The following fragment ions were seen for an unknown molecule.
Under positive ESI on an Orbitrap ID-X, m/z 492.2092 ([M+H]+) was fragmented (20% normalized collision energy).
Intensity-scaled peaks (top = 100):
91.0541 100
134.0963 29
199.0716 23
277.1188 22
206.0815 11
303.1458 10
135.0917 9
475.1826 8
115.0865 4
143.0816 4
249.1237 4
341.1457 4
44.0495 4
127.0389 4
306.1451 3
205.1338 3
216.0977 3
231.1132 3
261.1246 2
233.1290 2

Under [M+H]+, neutral M equals 492.2092 - 1.0073 = 491.2019 Da.
Neutral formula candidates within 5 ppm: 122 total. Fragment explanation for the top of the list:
C21H35FN3O5PS 0.0 ppm, 100%
C22H35ClFN3O4S -0.3 ppm, 100%
C22H29N5O8 +0.6 ppm, 100%
Rather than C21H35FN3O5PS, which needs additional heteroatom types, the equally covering C22H29N5O8 is selected (+0.6 ppm, RDBE 11).
Candidate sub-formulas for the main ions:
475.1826 C22H27N4O8+, loss of ammonia (H3N)
303.1458 C15H19N4O3+, loss of C7H11NO5
277.1188 C14H17N2O4+, loss of C8H13N3O4
206.0815 C11H12NO3+, loss of C11H18N4O5
199.0716 C8H11N2O4+, loss of C14H19N3O4
143.0816 C6H11N2O2+, loss of C16H19N3O6
134.0963 C9H12N+, loss of C13H18N4O8
115.0865 C5H11N2O+, loss of C17H19N3O7
91.0541 C7H7+, loss of C15H23N5O8; benzyl/tropylium
Fragment-to-structure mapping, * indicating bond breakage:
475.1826 *C(=O)CN(NC(=O)C(C)NC(=O)C(C)NC(=O)OCc1ccccc1)C(=O)C=CC(=O)OCC
277.1188 *C(=O)C(C)NC(=O)C(C)NC(=O)OCc1ccccc1
206.0815 *C(=O)C(C)NC(=O)OCc1ccccc1
199.0716 *N(CC(N)=O)C(=O)C=CC(=O)OCC
Formula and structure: C22H29N5O8; CCOC(=O)C=CC(=O)N(CC(N)=O)NC(=O)C(C)NC(=O)C(C)NC(=O)OCc1ccccc1
